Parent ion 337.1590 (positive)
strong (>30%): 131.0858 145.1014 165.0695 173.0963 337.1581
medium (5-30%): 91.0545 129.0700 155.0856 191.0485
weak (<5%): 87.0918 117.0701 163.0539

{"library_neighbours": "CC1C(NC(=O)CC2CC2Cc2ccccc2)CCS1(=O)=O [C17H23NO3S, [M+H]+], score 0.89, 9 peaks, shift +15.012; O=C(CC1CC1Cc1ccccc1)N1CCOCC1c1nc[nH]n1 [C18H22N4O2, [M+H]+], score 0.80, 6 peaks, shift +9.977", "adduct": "[M+H]+", "formula": "C17H24N2O3S", "diagnostic_ions": "91.0545 = benzyl/tropylium", "smiles": "CS(=O)(=O)N1CCN(C(=O)CC2CC2Cc2ccccc2)CC1", "instrument": "Bruker timsTOF Pro 2", "collision_energy": "20 eV", "ccs": "174.7"}
